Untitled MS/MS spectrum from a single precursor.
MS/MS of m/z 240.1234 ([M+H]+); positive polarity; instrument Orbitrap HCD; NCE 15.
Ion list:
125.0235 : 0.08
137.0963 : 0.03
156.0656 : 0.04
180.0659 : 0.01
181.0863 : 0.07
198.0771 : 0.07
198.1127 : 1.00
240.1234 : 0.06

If [M+H]+ is correct, the neutral compound is 240.1234 - 1.0073 = 239.1161 Da.
The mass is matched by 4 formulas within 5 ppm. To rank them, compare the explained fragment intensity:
C12H17NO4 +1.5 ppm, 95%
C10H19F2NOS +2.4 ppm, 93%
C9H18FNO5 -3.3 ppm, 5%
C13H13N5 -4.1 ppm, 0%
Fragments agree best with C12H17NO4, which has 5 rings plus double bonds and a +1.5 ppm error.
Formulas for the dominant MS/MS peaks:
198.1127 C10H16NO3+, loss of ketene (C2H2O)
198.0771 C9H12NO4+, loss of propene (C3H6)
181.0863 C10H13O3+, loss of C2H5NO
156.0656 C7H10NO3+, loss of C5H8O
125.0235 C6H5O3+, loss of C6H13NO
Observed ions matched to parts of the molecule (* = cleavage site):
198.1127 *NC(c1cc(OC)cc(=O)o1)C(C)C
198.0771 *C(NC(C)=O)c1cc(OC)cc(=O)o1
181.0863 *C(c1cc(OC)cc(=O)o1)C(C)C
156.0656 *NC(*)c1cc(OC)cc(=O)o1
Identified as Campyrone C (C12H17NO4); SMILES: COc1cc(C(NC(C)=O)C(C)C)oc(=O)c1
Compound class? Pyrans / Pyranones and derivatives
Known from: Aspergillus niger
